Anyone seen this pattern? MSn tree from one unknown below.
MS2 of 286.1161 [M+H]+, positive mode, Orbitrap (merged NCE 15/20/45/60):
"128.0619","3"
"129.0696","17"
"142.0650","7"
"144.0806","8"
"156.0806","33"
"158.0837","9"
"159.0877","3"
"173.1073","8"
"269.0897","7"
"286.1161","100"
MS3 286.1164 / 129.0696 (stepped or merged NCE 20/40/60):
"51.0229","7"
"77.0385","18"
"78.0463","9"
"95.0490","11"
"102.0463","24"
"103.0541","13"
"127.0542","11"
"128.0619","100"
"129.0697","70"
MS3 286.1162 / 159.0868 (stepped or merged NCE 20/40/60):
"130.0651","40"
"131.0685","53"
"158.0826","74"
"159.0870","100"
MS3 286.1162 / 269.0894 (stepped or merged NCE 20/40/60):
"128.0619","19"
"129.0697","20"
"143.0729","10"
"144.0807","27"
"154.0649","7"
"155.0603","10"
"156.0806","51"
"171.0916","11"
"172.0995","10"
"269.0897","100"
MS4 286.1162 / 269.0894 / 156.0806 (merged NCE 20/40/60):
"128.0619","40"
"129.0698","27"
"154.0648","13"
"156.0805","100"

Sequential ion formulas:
C13H15F3N3O+, minus C3H6F3N3O gives C10H9+
C13H15F3N3O+, minus H3N gives C13H12F3N2O+, minus C2H2F3NO gives C11H10N+
Molecular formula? C13H14F3N3O
Give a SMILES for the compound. Nc1cc2c(cc1N)C1CC2CN(C(=O)C(F)(F)F)C1
